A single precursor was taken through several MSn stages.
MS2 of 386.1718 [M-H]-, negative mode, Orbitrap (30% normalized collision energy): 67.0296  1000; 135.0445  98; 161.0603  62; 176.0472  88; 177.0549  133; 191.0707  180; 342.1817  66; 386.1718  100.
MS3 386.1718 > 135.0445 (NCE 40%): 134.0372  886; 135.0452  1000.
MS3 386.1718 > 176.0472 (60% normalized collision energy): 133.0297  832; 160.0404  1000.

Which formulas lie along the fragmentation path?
C20H24N3O5- -(C12H17N3O3)-> C8H7O2-
C20H24N3O5- -(C12H18O3)-> C8H6N3O2-
Question: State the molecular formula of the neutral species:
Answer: C20H25N3O5
Question: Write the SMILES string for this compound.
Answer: COc1cccc(CCC(=O)N2CCC(n3cc(C(=O)O)cn3)CC2)c1OC
